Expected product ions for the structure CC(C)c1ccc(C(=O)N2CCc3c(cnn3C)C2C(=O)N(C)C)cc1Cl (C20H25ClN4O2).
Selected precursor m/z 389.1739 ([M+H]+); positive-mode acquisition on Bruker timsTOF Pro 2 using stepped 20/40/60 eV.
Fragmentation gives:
dominant, over 30%: m/z 181.0418 [C10H10ClO+], 389.1743 [C20H26ClN4O2+]
intermediate, 5 to 30%: m/z 115.0545 [C9H7+], 117.0704 [C9H9+], 125.0155 [C7H6Cl+], 164.1185 [C9H14N3+], 316.1215 [C17H19ClN3O+], 344.1162 [C18H19ClN3O2+]
CCS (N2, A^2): 204.1
